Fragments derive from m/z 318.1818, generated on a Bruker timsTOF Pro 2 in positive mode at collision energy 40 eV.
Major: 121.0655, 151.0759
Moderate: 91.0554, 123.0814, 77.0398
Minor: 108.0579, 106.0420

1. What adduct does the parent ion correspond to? [M+H]+
2. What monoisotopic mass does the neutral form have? 317.1739
3. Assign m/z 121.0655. C8H9O+
4. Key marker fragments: 91.0554 = benzyl/tropylium, 77.0398 = phenyl
5. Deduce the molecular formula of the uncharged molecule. C17H23N3O3
6. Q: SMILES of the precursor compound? COc1ccc(OC)c(CNc2nnc(CC3CCCC3)o2)c1
